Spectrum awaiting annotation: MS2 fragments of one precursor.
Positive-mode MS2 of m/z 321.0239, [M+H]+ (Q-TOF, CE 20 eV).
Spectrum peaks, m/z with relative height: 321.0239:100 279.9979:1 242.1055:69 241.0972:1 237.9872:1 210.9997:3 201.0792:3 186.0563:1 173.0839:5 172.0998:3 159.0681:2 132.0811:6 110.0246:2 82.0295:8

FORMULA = C14H13BrN2O2
GROUPS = amide; benzene ring; aryl bromide
SMILES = Cc1cc(C(=O)N2CCCc3cc(Br)ccc32)on1
